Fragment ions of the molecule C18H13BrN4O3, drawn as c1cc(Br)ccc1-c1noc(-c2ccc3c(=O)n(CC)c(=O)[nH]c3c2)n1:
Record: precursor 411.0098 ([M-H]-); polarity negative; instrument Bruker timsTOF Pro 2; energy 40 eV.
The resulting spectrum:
#mz|abundance %|ion
411.0087|100.0|C18H12BrN4O3-
339.9723|92.3|
214.0623|54.4|
296.9670|42.3|
194.9563|39.8|C7H4BrN2-
337.9794|22.2|
382.9784|20.9|C16H8BrN4O3-
159.0195|12.3|C8H3N2O2-
202.0266|10.9|
188.0586|10.4|C10H8N2O2-
143.0256|9.8|C8H3N2O-
310.9689|4.3|
78.9191|4.0|Br-
186.0283|2.9|
338.9786|2.7|
